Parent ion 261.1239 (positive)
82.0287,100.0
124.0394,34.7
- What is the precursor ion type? [M+H]+
- Suggest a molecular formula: C14H16N2O3
- For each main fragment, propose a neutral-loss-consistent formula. 124.0394 C6H6NO2+, 82.0287 C4H4NO+
- Functional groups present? amide; benzene ring
- SMILES: CCOc1ccccc1NC(=O)c1c(C)noc1C
- MS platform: Bruker timsTOF Pro 2
- Collision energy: 40 eV
- CCS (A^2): 155.6
